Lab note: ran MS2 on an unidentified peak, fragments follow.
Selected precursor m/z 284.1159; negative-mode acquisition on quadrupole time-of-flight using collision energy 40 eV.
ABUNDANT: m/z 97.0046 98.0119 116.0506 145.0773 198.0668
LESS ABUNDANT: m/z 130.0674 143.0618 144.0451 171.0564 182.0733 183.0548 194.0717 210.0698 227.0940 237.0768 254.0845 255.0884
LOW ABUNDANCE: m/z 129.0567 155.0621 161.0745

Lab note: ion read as [M-H]-, so M = 284.1159 + 1.0073 = 285.1232 Da.
Got 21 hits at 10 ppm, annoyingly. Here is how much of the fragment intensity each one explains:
C11H16FN5O3 -1.9 ppm, 82%
C14H15N5O2 +2.1 ppm, 99%
C12H20N3O3P -3.7 ppm, 81%
We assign C14H15N5O2, which fits the MS/MS peaks best (+2.1 ppm; RDBE = 10).
Can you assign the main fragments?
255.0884 C13H11N4O2-, loss of CH3N
198.0668 C11H8N3O-, loss of C3H6N2O
182.0733 C11H8N3-, loss of C3H6N2O2
171.0564 C10H7N2O-, loss of C4H7N3O
145.0773 C9H9N2-, loss of C5H5N3O2
144.0451 C9H6NO-, loss of C5H8N4O
143.0618 C9H7N2-, loss of C5H7N3O2
116.0506 C8H6N-, loss of C6H8N4O2
97.0046 C3HN2O2-, loss of C11H13N3
Note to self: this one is O=C1NCC(C(=O)NCc2ccccc2-n2cccn2)N1, C14H15N5O2.
